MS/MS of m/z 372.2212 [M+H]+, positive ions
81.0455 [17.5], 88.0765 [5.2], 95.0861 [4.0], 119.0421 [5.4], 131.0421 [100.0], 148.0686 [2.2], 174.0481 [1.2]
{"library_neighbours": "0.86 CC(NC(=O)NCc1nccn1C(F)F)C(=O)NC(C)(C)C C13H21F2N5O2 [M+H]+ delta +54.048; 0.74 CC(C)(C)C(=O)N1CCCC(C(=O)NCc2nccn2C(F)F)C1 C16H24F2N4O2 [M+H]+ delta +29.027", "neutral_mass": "371.2133", "candidate_formulas": "C17H27F2N5O2 (+1.7 ppm), C16H35ClFN3OS (-9.2 ppm), C15H35ClN3O3P (+9.3 ppm); 41 CHNOPSFCl formulas within 10 ppm", "formula": "C17H27F2N5O2", "precursor_ion": "C17H28F2N5O2+", "smiles": "O1CCN(C2(CNC(=O)NCc3nccn3C(F)F)CCCCC2)CC1", "instrument": "Bruker timsTOF Pro 2", "collision_energy": "60 eV", "ccs": "182.3"}
